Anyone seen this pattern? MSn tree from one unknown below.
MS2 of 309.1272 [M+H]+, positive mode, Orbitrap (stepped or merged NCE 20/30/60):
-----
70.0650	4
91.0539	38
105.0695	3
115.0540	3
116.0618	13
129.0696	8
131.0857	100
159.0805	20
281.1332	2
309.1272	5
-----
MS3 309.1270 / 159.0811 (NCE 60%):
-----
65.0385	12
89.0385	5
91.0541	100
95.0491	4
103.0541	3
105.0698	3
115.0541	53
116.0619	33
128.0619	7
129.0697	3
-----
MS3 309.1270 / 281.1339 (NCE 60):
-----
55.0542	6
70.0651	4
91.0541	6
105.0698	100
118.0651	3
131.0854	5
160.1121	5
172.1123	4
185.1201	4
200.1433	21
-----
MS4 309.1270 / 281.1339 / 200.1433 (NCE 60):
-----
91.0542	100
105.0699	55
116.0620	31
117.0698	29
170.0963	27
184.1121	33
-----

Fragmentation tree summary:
C15H21N2O3S+, minus C4H10N2O2S gives C11H11O+
C15H21N2O3S+, minus CO gives C14H21N2O2S+, minus H3NO2S gives C14H18N+
- What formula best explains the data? C15H20N2O3S
- What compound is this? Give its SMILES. Cc1cccc(C2(C(=O)N3CCC(S(N)(=O)=O)C3)CC2)c1
